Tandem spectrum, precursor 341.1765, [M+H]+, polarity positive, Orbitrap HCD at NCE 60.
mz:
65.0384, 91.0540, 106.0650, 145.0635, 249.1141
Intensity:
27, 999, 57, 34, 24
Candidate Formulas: C22H20N4 (+1.3 ppm), C16H30F2OS2 (-4.1 ppm), C18H28O4S (-4.7 ppm); 23 CHNOPSFCl formulas within 5 ppm
Formula: C22H20N4
Class: Organoheterocyclic compounds > Diazanaphthalenes > Benzodiazines
Groups: benzene ring, pyrimidine
Smiles: c1ccc(CNc2nc(NCc3ccccc3)c3ccccc3n2)cc1
Name: DBeQ
